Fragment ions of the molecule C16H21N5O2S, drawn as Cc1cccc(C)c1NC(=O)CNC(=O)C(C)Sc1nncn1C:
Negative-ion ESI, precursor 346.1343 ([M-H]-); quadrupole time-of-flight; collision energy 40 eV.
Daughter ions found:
over 30%: 114.013 [C3H4N3S-]
5 to 30%: 229.098	177.104 [C10H13N2O-]	175.088 [C10H11N2O-]	159.093 [C10H11N2-]	120.082 [C8H10N-]	116.018 [C4H6NOS-]	82.041 [C3H4N3-]
up to 5%: 258.137	208.082	203.082 [C11H11N2O2-]	86.992 [C3H3OS-]
